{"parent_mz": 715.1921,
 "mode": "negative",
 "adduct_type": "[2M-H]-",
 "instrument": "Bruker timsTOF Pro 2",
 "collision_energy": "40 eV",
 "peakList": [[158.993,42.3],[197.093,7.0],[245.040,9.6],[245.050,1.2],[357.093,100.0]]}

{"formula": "C15H19FN2O5S", "fragments": "245.040 C9H10FN2O3S-; 197.093 C9H13N2O3-; 158.993 C6H4FO2S-", "rdbe": "7", "groups": "carboxylic acid, amide, sulfonamide, benzene ring, aryl fluoride", "smiles": "CC(NS(=O)(=O)c1ccc(F)cc1)C(=O)NC1(CC(=O)O)CCC1"}
